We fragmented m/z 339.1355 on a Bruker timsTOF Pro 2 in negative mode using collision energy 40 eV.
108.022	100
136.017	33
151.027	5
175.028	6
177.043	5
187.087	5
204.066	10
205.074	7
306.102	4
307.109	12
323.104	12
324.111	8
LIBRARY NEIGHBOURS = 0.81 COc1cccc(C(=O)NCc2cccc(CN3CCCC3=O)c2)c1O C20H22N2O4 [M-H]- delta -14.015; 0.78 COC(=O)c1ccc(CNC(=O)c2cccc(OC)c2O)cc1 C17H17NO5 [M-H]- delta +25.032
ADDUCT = [M-H]-
FORMULA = C19H20N2O4
FRAGMENTS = 323.104 C18H15N2O4-; 307.109 C18H15N2O3-; 204.066 C11H10NO3-; 136.017 C7H4O3-; 108.022 C6H4O2-
NEUTRAL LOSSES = CH4O (methanol) to 307.109
SMILES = COc1cccc(C(=O)NC2CC(C)N(c3ccccc3)C2=O)c1O
